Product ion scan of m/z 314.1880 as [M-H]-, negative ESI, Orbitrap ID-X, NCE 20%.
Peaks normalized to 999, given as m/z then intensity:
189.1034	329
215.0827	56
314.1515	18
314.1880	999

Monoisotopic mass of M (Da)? 315.1947. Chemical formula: C18H25N3O2. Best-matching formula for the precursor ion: C18H24N3O2-. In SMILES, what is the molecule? Cc1ccc(NC(=O)NC2CCCCC2)cc1NC(=O)C1CC1. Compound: N-(5-{[(cyclohexylamino)carbonyl]amino}-2-methylphenyl)cyclopropanecarboxamide.
